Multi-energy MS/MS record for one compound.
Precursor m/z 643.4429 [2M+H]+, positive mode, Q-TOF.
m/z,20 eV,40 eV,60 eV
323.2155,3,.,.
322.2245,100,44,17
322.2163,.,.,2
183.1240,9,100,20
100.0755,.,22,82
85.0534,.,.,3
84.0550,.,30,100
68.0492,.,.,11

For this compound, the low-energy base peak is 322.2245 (C16H28N5O2+) and the high-energy base peak is 84.0550 (C3H6N3+).
Which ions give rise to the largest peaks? 322.2245 C16H28N5O2+; 183.1240 C8H15N4O+; 100.0755 C5H10NO+; 84.0550 C3H6N3+; 68.0492 C4H6N+. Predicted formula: C16H27N5O2. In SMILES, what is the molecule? COC1CC(c2nncn2C)N(C(=O)NC(C)C2CCCC2)C1. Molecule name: (2S,4R)-N-[(1S)-1-cyclopentylethyl]-4-methoxy-2-(4-methyl-4H-1,2,4-triazol-3-yl)pyrrolidine-1-carboxamide.
